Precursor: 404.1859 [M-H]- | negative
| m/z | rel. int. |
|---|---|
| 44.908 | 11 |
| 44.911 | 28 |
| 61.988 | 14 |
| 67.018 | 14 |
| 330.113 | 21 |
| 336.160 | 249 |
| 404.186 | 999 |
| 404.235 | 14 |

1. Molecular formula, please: C25H27NO4
2. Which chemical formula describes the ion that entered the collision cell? C25H26NO4-
3. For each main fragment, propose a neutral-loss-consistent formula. 336.160 C21H22NO3-
4. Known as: butyl 4-(furan-2-yl)-2-methyl-5-oxo-7-phenyl-1,4,5,6,7,8-hexahydroquinoline-3-carboxylate
5. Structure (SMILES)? CCCCOC(=O)C1=C(C)NC2=C(C(=O)CC(c3ccccc3)C2)C1c1ccco1
6. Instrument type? Orbitrap ID-X
7. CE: 20% (normalized)
